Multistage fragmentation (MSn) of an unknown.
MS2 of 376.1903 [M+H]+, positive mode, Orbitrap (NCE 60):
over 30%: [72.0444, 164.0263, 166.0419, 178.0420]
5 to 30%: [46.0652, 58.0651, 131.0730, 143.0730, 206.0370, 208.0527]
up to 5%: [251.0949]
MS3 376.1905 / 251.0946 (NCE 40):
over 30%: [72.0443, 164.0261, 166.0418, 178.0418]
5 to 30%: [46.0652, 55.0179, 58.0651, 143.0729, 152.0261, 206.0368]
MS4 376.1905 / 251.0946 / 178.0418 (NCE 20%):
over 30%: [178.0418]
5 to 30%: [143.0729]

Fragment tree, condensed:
C19H27ClN5O+, minus C6H11N3 gives C13H16ClN2O+, minus C3H7NO gives C10H9ClN+
formula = C19H26ClN5O
smiles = CC(C)Cn1ncnc1CN1CC(CC(=O)N(C)C)c2cc(Cl)ccc21
